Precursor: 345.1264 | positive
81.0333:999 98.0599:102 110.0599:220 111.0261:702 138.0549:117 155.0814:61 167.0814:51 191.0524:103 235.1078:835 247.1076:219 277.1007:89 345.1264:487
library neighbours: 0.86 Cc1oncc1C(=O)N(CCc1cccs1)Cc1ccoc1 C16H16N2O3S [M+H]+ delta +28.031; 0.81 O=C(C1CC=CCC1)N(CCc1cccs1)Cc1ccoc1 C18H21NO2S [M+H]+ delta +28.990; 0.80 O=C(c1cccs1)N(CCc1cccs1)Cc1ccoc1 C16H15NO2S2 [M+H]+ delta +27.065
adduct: [M+H]+
formula: C18H20N2O3S
fragments: 247.1076 C13H15N2O3+, 235.1078 C12H15N2O3+, 111.0261 C6H7S+, 110.0599 C6H8NO+, 81.0333 C5H5O+
rdbe: 10
groups: amide, furan, thiophene
smiles: c1(C)noc(C)c1CC(=O)N(CCc1cccs1)Cc1ccoc1
instrument: Orbitrap ID-X
collision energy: NCE 20%
